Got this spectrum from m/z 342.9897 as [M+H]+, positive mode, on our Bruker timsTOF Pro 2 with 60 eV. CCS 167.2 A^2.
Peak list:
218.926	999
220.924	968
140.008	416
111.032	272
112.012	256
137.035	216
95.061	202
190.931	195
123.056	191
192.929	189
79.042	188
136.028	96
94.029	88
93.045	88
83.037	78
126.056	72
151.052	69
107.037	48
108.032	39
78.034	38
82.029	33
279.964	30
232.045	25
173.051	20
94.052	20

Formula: C13H9BrF2N2O2
Groups: amide; methoxy; benzene ring; pyridine; aryl fluoride; aryl bromide
Smiles: COc1ccncc1NC(=O)c1c(F)cc(Br)cc1F
